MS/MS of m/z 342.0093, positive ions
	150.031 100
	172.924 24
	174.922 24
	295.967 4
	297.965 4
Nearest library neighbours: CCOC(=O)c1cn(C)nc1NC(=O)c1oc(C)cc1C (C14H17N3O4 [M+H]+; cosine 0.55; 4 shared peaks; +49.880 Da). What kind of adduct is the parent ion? [M+H]+. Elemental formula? C12H12BrN3O4. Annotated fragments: 295.967 C10H7BrN3O3+, 172.924 C5H2BrO2+, 150.031 C6H4N3O2+. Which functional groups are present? ester; amide; furan; pyrazole; aryl bromide. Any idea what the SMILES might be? c1(C(=O)OCC)cn(C)nc1NC(=O)c1occc1Br. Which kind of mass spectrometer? Bruker timsTOF Pro 2. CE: 40 eV. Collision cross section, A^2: 166.3.
